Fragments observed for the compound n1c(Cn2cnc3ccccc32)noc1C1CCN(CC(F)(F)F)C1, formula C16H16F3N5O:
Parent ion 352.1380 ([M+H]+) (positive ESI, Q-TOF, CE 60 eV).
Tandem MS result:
104.050/186
110.022/137
118.053/476
119.061/296
131.061/999
158.072/379
174.067/305
227.094/375
Collision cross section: 172.8
